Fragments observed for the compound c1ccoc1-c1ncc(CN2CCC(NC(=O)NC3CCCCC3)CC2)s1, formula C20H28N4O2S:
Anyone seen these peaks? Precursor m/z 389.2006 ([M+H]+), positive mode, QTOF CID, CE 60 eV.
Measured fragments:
70.9949,133
94.0290,46
120.0446,79
164.0169,1000
166.0141,54
CCS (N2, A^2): 199.2
